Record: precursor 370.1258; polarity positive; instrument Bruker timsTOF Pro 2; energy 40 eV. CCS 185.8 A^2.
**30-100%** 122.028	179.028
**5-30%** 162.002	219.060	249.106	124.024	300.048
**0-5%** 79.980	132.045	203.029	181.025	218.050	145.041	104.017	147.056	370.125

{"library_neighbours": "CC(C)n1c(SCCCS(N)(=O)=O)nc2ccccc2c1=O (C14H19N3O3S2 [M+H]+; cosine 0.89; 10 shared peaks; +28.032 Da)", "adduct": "[M+H]+", "candidate_formulas": "C16H23N3O3S2 (+1.2 ppm), C11H24ClF3N3O3P (-2.9 ppm), C12H23N3O8S (-5.6 ppm), C16H20FN3O4S (+7.2 ppm); 99 CHNOPSFCl formulas within 10 ppm", "formula": "C16H23N3O3S2", "fragments": "249.106 C13H17N2OS+, 219.060 C11H11N2OS+, 179.028 C8H7N2OS+, 162.002 C8H4NOS+, 122.028 C3H8NO2S+", "smiles": "CC(C)CCn1c(SCCCS(N)(=O)=O)nc2ccccc2c1=O", "name": "3-{[3-(3-methylbutyl)-4-oxo-3,4-dihydroquinazolin-2-yl]sulfanyl}propane-1-sulfonamide"}
